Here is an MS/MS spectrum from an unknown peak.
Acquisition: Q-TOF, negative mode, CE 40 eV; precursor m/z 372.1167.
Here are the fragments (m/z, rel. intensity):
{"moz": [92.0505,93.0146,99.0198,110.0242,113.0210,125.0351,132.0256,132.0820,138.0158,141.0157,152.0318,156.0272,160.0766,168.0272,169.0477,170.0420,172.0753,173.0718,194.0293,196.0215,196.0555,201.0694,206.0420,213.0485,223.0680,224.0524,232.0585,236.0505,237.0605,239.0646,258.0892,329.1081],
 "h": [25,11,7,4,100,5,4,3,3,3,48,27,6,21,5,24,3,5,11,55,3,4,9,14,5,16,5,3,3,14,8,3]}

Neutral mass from [M-H]-: 372.1167 + 1.0073 = 373.1240 Da.
Q: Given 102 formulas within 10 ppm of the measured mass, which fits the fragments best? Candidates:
C19H17F2N3O3 +0.5 ppm, 99%
C12H17F2N9OS -1.4 ppm, 100%
C14H18ClF2N7O +2.8 ppm, 98%
C13H18F2N7O2P +3.2 ppm, 100%
Candidates C19H17F2N3O3 and C12H17F2N9OS share identical fragment coverage; final call C19H17F2N3O3 (+0.5 ppm, RDBE 12).
Fragment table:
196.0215 C9H4F2NO2-, loss of C10H12N2O
156.0272 C7H4F2NO-, loss of C12H12N2O2
152.0318 C8H4F2N-, loss of C11H12N2O3
113.0210 C6H3F2-, loss of C13H13N3O3
92.0505 C6H6N-, loss of C13H10F2N2O3
Explained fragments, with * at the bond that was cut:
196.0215 *C(=O)CNC(=O)c1ccc(F)c(F)c1
156.0272 *NC(=O)c1ccc(F)c(F)c1
113.0210 *c1ccc(F)c(F)c1
92.0505 *N(*)c1ccccc1
The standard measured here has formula C19H17F2N3O3 and structure O=C(CNC(=O)c1ccc(F)c(F)c1)NC1CCN(c2ccccc2)C1=O.
